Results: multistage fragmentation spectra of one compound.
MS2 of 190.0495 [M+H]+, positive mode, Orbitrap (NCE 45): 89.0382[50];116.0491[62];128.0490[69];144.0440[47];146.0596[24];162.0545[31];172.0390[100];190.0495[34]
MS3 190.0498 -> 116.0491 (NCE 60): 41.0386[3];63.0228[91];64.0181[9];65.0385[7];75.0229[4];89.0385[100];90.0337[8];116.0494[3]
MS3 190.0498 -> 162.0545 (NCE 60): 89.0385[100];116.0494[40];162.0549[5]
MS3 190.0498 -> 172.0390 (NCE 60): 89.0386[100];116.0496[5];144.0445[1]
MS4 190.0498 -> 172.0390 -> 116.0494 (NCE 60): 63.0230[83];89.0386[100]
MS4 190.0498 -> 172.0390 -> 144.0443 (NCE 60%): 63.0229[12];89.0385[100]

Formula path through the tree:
C10H8NO3+ -(C2H2O3)-> C8H6N+
C10H8NO3+ -(CO)-> C9H8NO2+
C10H8NO3+ -(H2O)-> C10H6NO2+ -(C2O2)-> C8H6N+
C10H8NO3+ -(H2O)-> C10H6NO2+ -(CO)-> C9H6NO+
Elemental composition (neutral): C10H7NO3. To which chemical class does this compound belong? Organoheterocyclic compounds > Isoquinolines and derivatives. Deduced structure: O=C(O)c1c[nH]c(=O)c2ccccc12.
